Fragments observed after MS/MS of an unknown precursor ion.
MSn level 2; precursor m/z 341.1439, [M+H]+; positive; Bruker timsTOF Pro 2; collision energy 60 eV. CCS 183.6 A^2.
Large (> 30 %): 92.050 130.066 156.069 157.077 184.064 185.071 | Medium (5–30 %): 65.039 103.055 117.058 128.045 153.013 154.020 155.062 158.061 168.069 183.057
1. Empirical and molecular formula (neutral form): C18H20N4OS
2. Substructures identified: amide; pyridine; thiazole
3. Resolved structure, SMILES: c1sc(NC(=O)c2cccn2Cc2ccncc2)nc1C(C)CC
